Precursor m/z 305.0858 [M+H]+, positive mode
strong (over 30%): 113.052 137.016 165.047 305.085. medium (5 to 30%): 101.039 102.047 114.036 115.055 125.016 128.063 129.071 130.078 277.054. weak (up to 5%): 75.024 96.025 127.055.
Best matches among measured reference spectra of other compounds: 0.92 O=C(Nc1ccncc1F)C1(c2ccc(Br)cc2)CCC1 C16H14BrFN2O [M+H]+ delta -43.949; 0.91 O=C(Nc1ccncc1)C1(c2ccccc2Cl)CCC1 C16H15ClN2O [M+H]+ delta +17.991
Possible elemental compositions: C9H13F5N4S (+1.4 ppm), C16H14ClFN2O (+2.2 ppm), C11H23Cl2O3P (+7.7 ppm), C10H21FO5S2 (-9.6 ppm), C17H17FS2 (+9.7 ppm); 59 CHNOPSFCl formulas within 10 ppm
So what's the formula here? C16H14ClFN2O
Peak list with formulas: 277.054 C14H11ClFN2O+, 128.063 C10H8+, 113.052 C5H6FN2+
Name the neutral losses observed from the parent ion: C2H4 (ethylene) to 277.054
Hydrogen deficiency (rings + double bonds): 10
Top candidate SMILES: O=C(Nc1ccncc1F)C1(c2ccc(Cl)cc2)CCC1
MS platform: Bruker timsTOF Pro 2
Energy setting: 20/40/60 eV combined
CCS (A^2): 172.6
